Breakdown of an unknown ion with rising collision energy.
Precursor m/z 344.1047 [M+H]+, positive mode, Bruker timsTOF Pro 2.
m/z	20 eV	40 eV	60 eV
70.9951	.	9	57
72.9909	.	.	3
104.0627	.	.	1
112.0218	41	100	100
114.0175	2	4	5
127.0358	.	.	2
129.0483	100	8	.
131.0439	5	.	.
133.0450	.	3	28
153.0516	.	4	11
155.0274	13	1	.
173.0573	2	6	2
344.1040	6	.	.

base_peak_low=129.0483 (C5H9N2S+); base_peak_high=112.0218 (C5H6NS+)
formula	C15H16F3N3OS
name	3-[(2-methyl-1,3-thiazol-4-yl)methyl]-1-{1-[2-(trifluoromethyl)phenyl]ethyl}urea
smiles	C(NC(=O)NC(C)c1ccccc1C(F)(F)F)c1csc(C)n1
